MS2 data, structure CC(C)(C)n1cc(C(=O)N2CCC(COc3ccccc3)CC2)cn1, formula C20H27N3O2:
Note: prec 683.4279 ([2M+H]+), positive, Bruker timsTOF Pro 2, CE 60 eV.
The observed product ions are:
m/e	Intensity	label
95.0249	0.71	C4H3N2O+
98.0980	0.02	C6H12N+
151.0875	1.00	C8H11N2O+
192.1386	0.53	C12H18NO+
286.1560	0.42	C16H20N3O2+
342.2183	0.67	C20H28N3O2+
CCS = 276.3
